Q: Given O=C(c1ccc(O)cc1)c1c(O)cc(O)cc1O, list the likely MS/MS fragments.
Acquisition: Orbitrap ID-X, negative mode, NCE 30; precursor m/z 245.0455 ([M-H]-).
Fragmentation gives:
30-100%:
151.0029 [C7H3O4-]
5-30%:
245.0445 [C13H9O5-]; 107.0132 [C6H3O2-]; 93.0339 [C6H5O-]
0-5%:
169.0134; 83.0132; 65.0027; 63.0234 [C5H3-]
